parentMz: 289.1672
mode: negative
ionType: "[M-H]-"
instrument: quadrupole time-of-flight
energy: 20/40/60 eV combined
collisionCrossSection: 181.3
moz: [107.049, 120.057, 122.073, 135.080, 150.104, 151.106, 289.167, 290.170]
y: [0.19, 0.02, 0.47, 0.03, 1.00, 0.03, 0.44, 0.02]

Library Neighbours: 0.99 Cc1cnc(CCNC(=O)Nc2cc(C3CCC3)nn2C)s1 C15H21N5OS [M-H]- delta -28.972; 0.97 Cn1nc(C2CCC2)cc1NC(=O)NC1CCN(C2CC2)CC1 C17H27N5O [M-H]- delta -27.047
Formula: C15H22N4O2
Fragments: 150.104 C8H12N3-, 122.073 C6H8N3-, 107.049 C7H7O-
Smiles: Cn1nc(C2CCC2)cc1NC(=O)NC1CC2CCC1O2
